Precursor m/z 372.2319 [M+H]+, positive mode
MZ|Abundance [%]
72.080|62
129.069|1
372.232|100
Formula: C26H29NO
Fragments: 72.080 C4H10N+
Class: Phenylpropanoids and polyketides > Stilbenes
Smiles: c1cc(C(=C(CC)c2ccccc2)c2ccccc2)ccc1OCCN(C)C
Name: tamoxifen
Reported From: Streptomyces nigra, Aspergillus sclerotiorum
Instrument: Orbitrap ID-X
Collision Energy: NCE 20
